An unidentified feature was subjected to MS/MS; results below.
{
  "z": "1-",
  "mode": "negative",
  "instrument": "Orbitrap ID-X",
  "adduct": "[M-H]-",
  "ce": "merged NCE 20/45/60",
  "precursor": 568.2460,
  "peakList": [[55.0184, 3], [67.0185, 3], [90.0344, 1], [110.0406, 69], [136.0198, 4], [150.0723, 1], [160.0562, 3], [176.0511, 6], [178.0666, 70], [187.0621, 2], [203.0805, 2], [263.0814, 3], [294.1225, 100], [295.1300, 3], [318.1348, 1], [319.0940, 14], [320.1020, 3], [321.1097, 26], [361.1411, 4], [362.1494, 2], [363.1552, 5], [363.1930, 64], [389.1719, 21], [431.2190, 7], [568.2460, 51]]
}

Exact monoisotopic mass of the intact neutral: 569.2551
Proposed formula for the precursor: C31H31FN7O3-
Fragmentation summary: 363.1930 C20H23N6O-; 321.1097 C16H13N6O2-; 319.0940 C16H11N6O2-; 294.1225 C17H16N3O2-; 110.0406 C6H5FN-
Give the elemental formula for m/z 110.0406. C6H5FN-
Determine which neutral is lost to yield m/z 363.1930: C11H8FNO2
Best-fit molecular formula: C31H32FN7O3
What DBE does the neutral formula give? 19
Which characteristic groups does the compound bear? amide, aniline nitrogen, benzene ring, pyrimidine, aryl fluoride
Deduced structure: CN(C)C(=O)c1cc2cnc(Nc3ccc(NC(=O)C4(C(=O)Nc5ccc(F)cc5)CC4)cc3)nc2n1C1CCCC1
Identity: CDK9-IN-8
